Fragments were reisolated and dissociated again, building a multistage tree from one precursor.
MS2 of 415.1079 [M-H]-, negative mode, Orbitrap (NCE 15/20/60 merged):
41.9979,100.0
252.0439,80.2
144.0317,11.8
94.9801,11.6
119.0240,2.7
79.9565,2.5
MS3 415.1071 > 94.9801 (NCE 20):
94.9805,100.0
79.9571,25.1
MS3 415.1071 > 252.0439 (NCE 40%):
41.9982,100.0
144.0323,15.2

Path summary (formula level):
C19H19N4O5S- -(C9H9NO2)-> C10H10N3O3S-
Formula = C19H20N4O5S
Smiles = COc1ccccc1CNC(=O)c1nnc(-c2ccc(S(=O)(=O)N(C)C)cc2)o1
Name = 5-[4-(DIMETHYLSULFAMOYL)PHENYL]-N-[(2-METHOXYPHENYL)METHYL]-1,3,4-OXADIAZOLE-2-CARBOXAMIDE
